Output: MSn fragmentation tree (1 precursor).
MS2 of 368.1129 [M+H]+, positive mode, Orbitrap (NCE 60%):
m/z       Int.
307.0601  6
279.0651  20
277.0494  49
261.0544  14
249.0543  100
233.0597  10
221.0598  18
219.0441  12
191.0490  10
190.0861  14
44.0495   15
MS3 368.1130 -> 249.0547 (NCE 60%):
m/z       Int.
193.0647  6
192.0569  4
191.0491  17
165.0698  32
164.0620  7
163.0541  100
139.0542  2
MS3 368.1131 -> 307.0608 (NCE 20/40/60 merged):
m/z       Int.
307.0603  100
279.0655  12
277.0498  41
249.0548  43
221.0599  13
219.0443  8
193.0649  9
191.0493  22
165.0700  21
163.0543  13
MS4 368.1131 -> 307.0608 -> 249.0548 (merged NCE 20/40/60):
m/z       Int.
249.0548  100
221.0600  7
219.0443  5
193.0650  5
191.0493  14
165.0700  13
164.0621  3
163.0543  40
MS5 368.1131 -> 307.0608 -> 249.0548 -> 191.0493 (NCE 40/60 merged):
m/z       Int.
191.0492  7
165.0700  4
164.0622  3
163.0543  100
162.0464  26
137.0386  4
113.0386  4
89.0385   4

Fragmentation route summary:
C20H18NO6+ -(C4H9NO3)-> C16H9O3+
C20H18NO6+ -(C2H7NO)-> C18H11O5+ -(C2H2O2)-> C16H9O3+ -(C2H2O2)-> C14H7O+
Q: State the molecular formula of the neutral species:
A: C20H17NO6
Q: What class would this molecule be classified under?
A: Phthalide isoquinolines
Q: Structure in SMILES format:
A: CN1CCc2cc3c(cc2C1C1OC(=O)c2c1ccc1c2OCO1)OCO3
Q: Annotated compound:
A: bicuculline
